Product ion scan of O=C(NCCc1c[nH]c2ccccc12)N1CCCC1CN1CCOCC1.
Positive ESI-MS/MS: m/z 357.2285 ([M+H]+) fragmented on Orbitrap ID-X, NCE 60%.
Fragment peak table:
56.0493	8
84.0805	100
100.0754	3
112.0754	3
127.0863	38
144.0806	39
